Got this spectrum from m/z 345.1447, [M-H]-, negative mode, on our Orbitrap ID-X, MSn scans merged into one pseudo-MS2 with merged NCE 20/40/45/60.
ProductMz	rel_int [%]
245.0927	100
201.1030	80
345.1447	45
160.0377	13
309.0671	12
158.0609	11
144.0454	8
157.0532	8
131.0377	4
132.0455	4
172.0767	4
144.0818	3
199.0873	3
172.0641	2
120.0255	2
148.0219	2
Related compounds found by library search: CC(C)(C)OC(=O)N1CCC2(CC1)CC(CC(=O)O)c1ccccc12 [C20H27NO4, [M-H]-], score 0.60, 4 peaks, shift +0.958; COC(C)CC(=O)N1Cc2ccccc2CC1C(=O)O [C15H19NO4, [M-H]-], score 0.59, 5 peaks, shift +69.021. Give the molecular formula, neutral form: C18H22N2O5. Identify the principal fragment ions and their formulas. 245.0927 C13H13N2O3-, 201.1030 C12H13N2O-, 158.0609 C10H8NO-. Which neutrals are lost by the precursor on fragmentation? C5H8O2 (a Boc group, as isobutene + CO2) to 245.0927. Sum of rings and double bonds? 9. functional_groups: carboxylic acid, lactam, carbamate, benzene ring, piperidine. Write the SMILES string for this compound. CC(C)(C)OC(=O)N1CCC2(CC1)C(=O)Nc1ccc(C(=O)O)cc12.
